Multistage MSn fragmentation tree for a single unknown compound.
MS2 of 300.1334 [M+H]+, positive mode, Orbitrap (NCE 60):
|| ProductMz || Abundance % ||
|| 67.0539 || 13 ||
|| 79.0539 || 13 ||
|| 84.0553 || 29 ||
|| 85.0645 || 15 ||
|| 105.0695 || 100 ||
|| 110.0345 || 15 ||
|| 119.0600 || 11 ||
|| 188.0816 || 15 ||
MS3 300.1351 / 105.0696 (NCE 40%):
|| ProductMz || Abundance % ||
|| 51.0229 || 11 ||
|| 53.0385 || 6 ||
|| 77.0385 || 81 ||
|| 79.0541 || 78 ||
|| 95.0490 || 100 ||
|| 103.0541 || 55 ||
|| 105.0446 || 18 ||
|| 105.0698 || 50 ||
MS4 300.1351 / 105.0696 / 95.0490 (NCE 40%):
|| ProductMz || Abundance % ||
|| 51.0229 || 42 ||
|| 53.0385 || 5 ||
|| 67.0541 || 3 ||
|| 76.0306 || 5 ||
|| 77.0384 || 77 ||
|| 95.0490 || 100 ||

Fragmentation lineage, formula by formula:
C16H18N3O3+, minus C8H9N3O3 gives C8H9+
Formula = C16H17N3O3
Smiles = OC(=O)C1(C(=O)Nc2ccn(C(C)c3ccccc3)n2)CC1
